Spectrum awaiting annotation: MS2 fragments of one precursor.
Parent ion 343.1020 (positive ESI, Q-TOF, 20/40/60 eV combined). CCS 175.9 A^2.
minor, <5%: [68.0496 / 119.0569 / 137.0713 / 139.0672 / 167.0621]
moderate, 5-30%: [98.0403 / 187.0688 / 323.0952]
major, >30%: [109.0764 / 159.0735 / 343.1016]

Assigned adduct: [M+H]+. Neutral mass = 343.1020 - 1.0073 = 342.0947 Da.
Within 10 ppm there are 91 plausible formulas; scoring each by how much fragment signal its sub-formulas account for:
C15H17F2N2O3P +0.7 ppm, 100%
C11H14F4N4O4 -1.2 ppm, 100%
C14H13F3N4O3 +2.2 ppm, 100%
C12H18F3N2O4P -2.6 ppm, 100%
Tied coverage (C14H13F3N4O3 / C11H14F4N4O4). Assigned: C14H13F3N4O3 | +2.2 ppm | RDBE 9
My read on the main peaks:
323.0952 C14H13F2N4O3+, loss of hydrogen fluoride (FH)
137.0713 C7H9N2O+, loss of C7H5F3N2O2
109.0764 C6H9N2+, loss of C8H5F3N2O3
98.0403 C5H5FN+, loss of C9H9F2N3O3
Structural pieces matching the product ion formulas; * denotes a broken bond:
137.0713 *C(=O)Cc1c(C)nn(*)c1C
109.0764 *Cc1c(C)nn(*)c1C
Structure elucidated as Cc1nn(C(F)F)c(C)c1CC(=O)Nc1ccc(F)cc1[N+](=O)[O-]; its formula is C14H13F3N4O3.
